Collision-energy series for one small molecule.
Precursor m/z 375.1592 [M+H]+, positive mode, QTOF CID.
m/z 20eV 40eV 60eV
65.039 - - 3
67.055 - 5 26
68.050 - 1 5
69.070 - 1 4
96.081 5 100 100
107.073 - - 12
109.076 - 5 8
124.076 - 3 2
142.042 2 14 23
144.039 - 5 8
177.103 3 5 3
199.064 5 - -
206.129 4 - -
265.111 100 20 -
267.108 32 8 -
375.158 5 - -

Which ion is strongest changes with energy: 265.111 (C14H18ClN2O+) at the low end, 96.081 (C6H10N+) at the high end.
Question: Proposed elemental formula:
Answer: C19H23ClN4O2
Question: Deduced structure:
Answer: Cc1ccc(NC(=O)CNC2(c3noc(C4CC4)n3)CCCC2)cc1Cl
